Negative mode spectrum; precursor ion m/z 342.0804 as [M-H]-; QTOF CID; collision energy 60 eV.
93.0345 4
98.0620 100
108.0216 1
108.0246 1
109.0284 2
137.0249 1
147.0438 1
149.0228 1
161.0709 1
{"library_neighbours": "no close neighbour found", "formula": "C15H15F2NO6", "fragments": "98.0620 C5H8NO-, 93.0345 C6H5O-", "groups": "carboxylic acid; amide; benzene ring", "smiles": "CN(Cc1cc2c(cc1OC(F)F)OCO2)C(=O)C1(C(=O)O)CC1", "name": "1-({[6-(difluoromethoxy)-1,3-dioxaindan-5-yl]methyl}(methyl)carbamoyl)cyclopropane-1-carboxylic acid"}
